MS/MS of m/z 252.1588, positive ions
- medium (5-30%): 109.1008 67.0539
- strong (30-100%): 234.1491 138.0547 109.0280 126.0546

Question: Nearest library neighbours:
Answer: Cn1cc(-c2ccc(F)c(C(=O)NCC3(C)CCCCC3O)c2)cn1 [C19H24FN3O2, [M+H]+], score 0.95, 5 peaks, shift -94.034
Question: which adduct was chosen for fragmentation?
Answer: [M+H]+
Question: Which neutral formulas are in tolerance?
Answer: C12H23F2NS (-1.6 ppm), C8H22N5O2P (+1.6 ppm), C14H21NO3 (-2.5 ppm); 5 CHNOPSFCl formulas within 5 ppm
Question: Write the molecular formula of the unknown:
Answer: C14H21NO3
Question: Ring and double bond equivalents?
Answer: 5
Question: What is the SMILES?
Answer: Cc1ccc(C(=O)NCC2(O)CCCCCC2)o1
Question: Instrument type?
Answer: Orbitrap ID-X
Question: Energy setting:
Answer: NCE 20%
